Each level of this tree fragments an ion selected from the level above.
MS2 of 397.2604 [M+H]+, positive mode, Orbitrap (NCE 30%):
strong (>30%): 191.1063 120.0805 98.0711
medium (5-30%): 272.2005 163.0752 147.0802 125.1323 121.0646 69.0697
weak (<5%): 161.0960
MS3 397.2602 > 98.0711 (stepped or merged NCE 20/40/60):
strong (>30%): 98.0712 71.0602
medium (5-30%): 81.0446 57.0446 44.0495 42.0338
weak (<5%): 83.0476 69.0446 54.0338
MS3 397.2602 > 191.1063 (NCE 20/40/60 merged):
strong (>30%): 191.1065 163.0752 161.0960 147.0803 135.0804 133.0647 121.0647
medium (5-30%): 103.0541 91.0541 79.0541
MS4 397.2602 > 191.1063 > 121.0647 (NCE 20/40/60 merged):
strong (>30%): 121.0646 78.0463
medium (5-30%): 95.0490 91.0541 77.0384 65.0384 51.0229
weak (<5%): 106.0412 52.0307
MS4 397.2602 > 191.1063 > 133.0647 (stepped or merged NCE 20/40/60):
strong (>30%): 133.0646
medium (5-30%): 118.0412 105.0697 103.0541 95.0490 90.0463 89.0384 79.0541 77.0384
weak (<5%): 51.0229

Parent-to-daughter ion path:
C23H33N4O2+ -(C19H25NO2)-> C4H8N3+
C23H33N4O2+ -(C11H18N4)-> C12H15O2+ -(C4H6O)-> C8H9O+
C23H33N4O2+ -(C11H18N4)-> C12H15O2+ -(C3H6O)-> C9H9O+
Formula	C23H32N4O2
Smiles	CC(C)C1CCC(C(=O)NC(Cc2ccccc2)C(=O)Nc2cnn(C)c2)CC1
